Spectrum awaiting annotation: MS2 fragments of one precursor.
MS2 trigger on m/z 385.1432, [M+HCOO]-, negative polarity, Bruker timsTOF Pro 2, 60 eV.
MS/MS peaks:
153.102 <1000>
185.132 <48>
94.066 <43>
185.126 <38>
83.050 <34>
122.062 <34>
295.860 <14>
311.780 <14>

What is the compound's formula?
C16H24N2O4S
Identify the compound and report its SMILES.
COC(C)C(=O)NC1CCN(S(=O)(=O)Cc2ccccc2)CC1
